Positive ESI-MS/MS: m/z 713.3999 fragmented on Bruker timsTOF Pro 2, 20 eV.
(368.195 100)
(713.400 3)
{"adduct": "[2M+Na]+", "neutral_mass": "345.2052", "formula": "C19H27N3O3"}
